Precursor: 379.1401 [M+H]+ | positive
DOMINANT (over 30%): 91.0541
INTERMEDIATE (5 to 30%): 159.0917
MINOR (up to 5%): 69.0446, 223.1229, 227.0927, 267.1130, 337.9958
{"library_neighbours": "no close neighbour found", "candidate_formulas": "C20H18N4O4 (0.0 ppm), C19H26Cl2F2O (-0.1 ppm), C11H28FN4O3PS2 (+1.0 ppm), C16H22F3N2O3P (+2.1 ppm), C10H19FN10O3S (-4.8 ppm); 62 CHNOPSFCl formulas within 5 ppm", "formula": "C20H18N4O4", "fragments": "91.0541 C7H7+, 69.0446 C3H5N2+", "smiles": "O=C(N=C(NC(=O)OCc1ccccc1)n1cccn1)OCc1ccccc1", "instrument": "Orbitrap ID-X", "collision_energy": "15% (normalized)"}
